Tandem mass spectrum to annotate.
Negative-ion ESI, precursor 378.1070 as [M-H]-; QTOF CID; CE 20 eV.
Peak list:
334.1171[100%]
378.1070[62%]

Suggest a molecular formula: C18H16F3N3O3. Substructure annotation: carboxylic acid, amide, aniline nitrogen, benzene ring, pyridine, piperazine, trifluoromethyl. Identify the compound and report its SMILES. O=C(O)c1ccc(C(=O)N2CCN(c3ccc(C(F)(F)F)cc3)CC2)cn1.
